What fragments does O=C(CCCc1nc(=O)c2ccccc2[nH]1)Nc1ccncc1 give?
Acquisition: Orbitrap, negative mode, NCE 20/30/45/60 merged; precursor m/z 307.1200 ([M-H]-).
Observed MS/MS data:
93.0455 <0.58>;
147.0557 <0.14>;
159.0560 <0.92>;
171.0558 <0.24>;
185.0720 <0.03>;
213.0660 <0.38>;
307.1191 <1.00>
